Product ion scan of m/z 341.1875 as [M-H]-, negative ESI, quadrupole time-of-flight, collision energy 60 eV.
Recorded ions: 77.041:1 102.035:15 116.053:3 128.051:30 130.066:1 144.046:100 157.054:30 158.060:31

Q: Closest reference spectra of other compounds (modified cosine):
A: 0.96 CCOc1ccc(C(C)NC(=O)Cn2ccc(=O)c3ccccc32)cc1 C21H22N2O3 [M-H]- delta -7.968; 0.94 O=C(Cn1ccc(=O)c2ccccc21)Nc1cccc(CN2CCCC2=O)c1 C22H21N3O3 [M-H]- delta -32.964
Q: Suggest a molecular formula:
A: C20H26N2O3
Q: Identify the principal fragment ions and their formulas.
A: 158.060 C10H8NO-; 157.054 C10H7NO-; 144.046 C9H6NO-; 128.051 C9H6N-
Q: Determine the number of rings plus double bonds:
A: 9
Q: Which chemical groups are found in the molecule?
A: amide; benzene ring; pyridine
Q: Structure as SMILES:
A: CC(C)(C)C1OCCC1CNC(=O)Cn1ccc(=O)c2ccccc21
